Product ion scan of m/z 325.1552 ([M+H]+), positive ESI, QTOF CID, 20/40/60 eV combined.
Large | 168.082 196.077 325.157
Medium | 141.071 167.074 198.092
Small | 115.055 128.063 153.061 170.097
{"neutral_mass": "324.1474", "fragments": "198.092 C13H12NO+, 196.077 C13H10NO+, 168.082 C12H10N+, 167.074 C12H9N+", "formula": "C19H20N2O3", "smiles": "Cc1nc(-c2ccccc2)ccc1C(=O)N1CCCC(C(=O)O)C1"}
